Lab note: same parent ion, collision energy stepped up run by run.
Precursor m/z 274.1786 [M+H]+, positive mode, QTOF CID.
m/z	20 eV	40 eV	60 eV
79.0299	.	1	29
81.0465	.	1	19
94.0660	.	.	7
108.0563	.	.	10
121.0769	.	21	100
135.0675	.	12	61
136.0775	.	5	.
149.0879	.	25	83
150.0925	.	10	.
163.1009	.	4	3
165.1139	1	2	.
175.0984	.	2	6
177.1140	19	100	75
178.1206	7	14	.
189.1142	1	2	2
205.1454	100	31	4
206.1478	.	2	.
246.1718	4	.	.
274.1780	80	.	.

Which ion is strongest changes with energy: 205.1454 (C11H17N4+) at the low end, 121.0769 (C7H9N2+) at the high end.
Determine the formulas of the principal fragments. 205.1454 C11H17N4+, 177.1140 C9H13N4+, 135.0675 C6H7N4+, 121.0769 C7H9N2+, 108.0563 C5H6N3+, 81.0465 C4H5N2+, 79.0299 C4H3N2+
What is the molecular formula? C13H19N7
Please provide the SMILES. c1cn(CCCNc2cc(N3CCCC3)ncn2)nn1
